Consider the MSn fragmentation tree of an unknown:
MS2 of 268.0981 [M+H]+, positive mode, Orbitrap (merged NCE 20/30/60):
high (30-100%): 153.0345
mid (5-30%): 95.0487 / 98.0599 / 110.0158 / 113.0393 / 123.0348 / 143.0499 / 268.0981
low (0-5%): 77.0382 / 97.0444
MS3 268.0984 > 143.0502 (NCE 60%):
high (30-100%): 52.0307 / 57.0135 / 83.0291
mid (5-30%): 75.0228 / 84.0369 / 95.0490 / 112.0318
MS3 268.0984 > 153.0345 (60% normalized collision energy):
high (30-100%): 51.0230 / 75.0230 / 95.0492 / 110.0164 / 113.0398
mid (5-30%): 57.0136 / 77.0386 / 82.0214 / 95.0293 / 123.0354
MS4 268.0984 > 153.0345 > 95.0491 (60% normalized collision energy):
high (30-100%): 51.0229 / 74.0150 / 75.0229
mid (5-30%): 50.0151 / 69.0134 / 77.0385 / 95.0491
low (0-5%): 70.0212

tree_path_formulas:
C13H15FNO4+ -(C5H9NO2)-> C8H6FO2+
Determine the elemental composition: C13H14FNO4. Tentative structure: COc1cc(C(=O)N2CCC(C(=O)O)C2)ccc1F.
